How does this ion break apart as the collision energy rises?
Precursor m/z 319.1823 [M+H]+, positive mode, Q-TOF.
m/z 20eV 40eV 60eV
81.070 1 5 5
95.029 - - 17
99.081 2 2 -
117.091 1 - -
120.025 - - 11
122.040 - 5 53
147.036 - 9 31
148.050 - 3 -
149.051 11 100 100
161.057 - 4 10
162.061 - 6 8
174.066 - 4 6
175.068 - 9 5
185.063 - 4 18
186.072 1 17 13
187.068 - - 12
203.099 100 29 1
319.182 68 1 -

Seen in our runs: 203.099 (C12H12FN2+) tops the low-energy scan, 149.051 (C8H6FN2+) tops the high-energy scan.
Question: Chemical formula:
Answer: C18H23FN2O2
Question: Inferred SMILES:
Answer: C1CN(c2ccc(F)cc2C#N)CCC1OCC1CCCCO1
